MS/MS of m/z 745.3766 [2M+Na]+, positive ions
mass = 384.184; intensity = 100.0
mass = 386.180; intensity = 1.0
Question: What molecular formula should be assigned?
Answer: C18H27N5OS
Question: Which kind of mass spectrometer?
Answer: Bruker timsTOF Pro 2
Question: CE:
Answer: 20 eV
Question: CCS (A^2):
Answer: 273.7
